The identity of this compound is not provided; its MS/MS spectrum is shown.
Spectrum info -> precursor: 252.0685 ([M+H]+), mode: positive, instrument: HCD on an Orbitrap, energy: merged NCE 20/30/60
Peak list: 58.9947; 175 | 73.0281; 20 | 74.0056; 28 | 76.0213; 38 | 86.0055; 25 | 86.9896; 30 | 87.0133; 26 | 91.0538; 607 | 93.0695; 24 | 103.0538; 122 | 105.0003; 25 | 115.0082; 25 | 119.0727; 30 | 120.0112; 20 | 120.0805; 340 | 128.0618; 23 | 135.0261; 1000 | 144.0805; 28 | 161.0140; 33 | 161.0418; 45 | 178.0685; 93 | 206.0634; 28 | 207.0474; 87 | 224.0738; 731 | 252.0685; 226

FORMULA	C12H13NO3S
GROUPS	carboxylic acid, lactam, thioether, benzene ring
SMILES	O=C(O)C1CSC(Cc2ccccc2)C(=O)N1
